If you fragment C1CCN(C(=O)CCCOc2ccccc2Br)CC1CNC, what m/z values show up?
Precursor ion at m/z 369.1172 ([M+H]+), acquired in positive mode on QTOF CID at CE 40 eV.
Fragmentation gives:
71.0502: 0.02 <C4H7O+> / 84.0815: 0.15 <C5H10N+> / 96.0818: 0.07 <C6H10N+> / 98.0974: 1.00 <C6H12N+> / 110.0972: 0.04 <C7H12N+> / 114.0919: 0.06 <C6H12NO+> / 127.1237: 0.24 <C7H15N2+> / 129.1394: 0.41 <C7H17N2+> / 144.0569: 0.03 <C10H8O+> / 154.1233: 0.14 <C9H16NO+> / 166.1233: 0.08 <C10H16NO+> / 184.9600: 0.08 <C7H6BrO+> / 197.1655: 0.52 <C11H21N2O+> / 198.9760: 0.06 <C8H8BrO+> / 222.9758: 0.04 <C10H8BrO+> / 240.9862: 0.22 <C10H10BrO2+> / 268.0331: 0.02 <C12H15BrNO+> / 338.0762: 0.07 <C16H21BrNO2+> / 369.1192: 0.11 <C17H26BrN2O2+>
Ion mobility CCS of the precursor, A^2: 168.7
